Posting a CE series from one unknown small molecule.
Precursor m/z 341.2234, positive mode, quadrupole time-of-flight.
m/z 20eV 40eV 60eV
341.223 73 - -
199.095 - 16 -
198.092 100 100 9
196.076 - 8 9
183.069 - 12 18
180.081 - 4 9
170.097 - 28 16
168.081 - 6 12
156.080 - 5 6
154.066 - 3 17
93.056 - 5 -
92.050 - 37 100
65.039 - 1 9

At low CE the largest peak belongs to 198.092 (C13H12NO+); by high CE, 92.050 (C6H6N+) is largest.
Precursor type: [M+H]+. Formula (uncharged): C21H28N2O2. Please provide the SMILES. CC1(C)CC(CNCc2ccccc2OCc2ccccn2)CCO1.
